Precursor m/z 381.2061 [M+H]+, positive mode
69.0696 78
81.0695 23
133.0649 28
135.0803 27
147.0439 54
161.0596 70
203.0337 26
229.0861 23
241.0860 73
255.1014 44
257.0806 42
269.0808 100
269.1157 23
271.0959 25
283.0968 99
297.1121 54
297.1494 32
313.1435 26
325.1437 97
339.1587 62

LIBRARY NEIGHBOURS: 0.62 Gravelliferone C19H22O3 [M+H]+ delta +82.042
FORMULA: C24H28O4
PRECURSOR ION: C24H29O4+
FRAGMENTS: 339.1587 C21H23O4+, 325.1437 C20H21O4+, 297.1121 C18H17O4+, 283.0968 C17H15O4+, 269.0808 C16H13O4+, 255.1014 C16H15O3+, 241.0860 C15H13O3+, 69.0696 C5H9+
CLASS: Phenylpropanoids and polyketides > Coumarins and derivatives > Pyranocoumarins
SMILES: C=CC(C)(C)c1cc2c(O)c3c(c(C(C)(C)C=C)c2oc1=O)OC(C)(C)C=C3
NAME: Clausarin
REPORTED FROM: Clausena excavata, Citrus trifoliata, Citrus maxima, Clausena pentaphylla and 6 more
INSTRUMENT: Orbitrap ID-X
COLLISION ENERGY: NCE 45%
